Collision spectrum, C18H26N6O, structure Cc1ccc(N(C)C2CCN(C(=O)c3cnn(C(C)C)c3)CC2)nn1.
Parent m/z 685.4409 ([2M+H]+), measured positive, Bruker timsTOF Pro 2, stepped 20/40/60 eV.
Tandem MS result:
M/Z	norm. int.
343.224	100
137.071	29
233.141	5
220.145	4
124.087	3
95.025	2
Collision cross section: 254.9
